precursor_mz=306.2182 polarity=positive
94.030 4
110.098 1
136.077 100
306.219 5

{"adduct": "[M+H]+", "candidate_formulas": "C17H27N3O2 (+2.0 ppm), C16H32ClNO2 (-4.0 ppm), C12H28ClN7 (+4.8 ppm); 10 CHNOPSFCl formulas within 10 ppm", "formula": "C17H27N3O2", "precursor_ion": "C17H28N3O2+", "fragments": "136.077 C8H10NO+, 94.030 C5H4NO+", "rdbe": "6", "smiles": "CC(C)n1cccc1C(=O)NC1CCC(=O)NC1C(C)(C)C", "instrument": "Bruker timsTOF Pro 2", "collision_energy": "20 eV", "ccs": "180.8"}
